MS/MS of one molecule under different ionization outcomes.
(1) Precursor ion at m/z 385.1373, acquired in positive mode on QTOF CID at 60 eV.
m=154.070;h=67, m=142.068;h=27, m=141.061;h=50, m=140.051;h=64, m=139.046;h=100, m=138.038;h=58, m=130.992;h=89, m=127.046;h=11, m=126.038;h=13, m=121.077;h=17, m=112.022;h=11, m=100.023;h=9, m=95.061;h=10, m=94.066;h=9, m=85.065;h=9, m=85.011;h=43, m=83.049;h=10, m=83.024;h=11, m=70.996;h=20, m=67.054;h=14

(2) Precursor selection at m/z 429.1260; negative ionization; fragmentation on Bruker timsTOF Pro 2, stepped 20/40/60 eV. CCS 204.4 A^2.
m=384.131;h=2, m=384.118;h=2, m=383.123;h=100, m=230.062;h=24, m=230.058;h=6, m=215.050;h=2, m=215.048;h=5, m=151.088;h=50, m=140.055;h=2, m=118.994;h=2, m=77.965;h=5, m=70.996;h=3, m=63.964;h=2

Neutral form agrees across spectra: 384.1300 from 385.1373 as [M+H]+; 384.1278 from 429.1260 as [M+HCOO]-.
Give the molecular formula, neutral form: C16H24N4O3S2. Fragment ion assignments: from the [M+H]+ precursor, 154.070 C8H12NS+; 141.061 C7H11NS+; 139.046 C7H9NS+; 138.038 C7H8NS+; 130.992 C3H3N2O2S+. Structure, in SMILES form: CC(C)c1nc(CCNS(=O)(=O)c2cnn(C3CCOCC3)c2)cs1.
